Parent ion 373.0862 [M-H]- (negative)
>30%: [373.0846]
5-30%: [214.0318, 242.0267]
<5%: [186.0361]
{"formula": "C18H18N2O5S", "smiles": "O=C(C1=C(O)C(=O)N(CCOCCO)C1c1ccccn1)c1cccs1", "name": "4-hydroxy-1-[2-(2-hydroxyethoxy)ethyl]-2-pyridin-2-yl-3-(thiophene-2-carbonyl)-2H-pyrrol-5-one", "instrument": "Orbitrap ID-X", "collision_energy": "20% (normalized)"}
